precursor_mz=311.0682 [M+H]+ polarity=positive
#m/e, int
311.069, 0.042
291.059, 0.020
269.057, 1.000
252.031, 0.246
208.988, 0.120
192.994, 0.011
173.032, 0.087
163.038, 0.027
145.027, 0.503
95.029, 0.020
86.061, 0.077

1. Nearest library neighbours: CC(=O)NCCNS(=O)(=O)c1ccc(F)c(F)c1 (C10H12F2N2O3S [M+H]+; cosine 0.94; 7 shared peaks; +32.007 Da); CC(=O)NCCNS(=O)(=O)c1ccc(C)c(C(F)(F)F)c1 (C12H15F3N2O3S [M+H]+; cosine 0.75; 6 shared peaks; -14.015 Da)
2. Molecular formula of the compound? C11H13F3N2O3S
3. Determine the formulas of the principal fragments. 269.057 C9H12F3N2O2S+; 252.031 C9H9F3NO2S+; 208.988 C7H4F3O2S+; 145.027 C7H4F3+; 86.061 C4H8NO+
4. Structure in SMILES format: CC(=O)NCCNS(=O)(=O)c1cccc(C(F)(F)F)c1
5. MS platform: Bruker timsTOF Pro 2
6. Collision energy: stepped 20/40/60 eV
7. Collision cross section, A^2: 190.0
